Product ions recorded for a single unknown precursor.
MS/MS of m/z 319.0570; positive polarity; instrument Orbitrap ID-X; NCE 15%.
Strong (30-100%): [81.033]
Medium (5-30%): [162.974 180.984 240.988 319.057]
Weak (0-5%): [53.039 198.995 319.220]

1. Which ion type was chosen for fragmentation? [M+H]+
2. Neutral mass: 318.0497
3. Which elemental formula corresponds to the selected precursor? C15H15N2O2S2+
4. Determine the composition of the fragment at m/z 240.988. C12H5N2S2+
5. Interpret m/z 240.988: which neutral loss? C3H10O2
6. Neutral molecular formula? C15H14N2O2S2
7. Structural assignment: CSc1nc2sc3c(c2c(=O)n1Cc1ccco1)CCC3
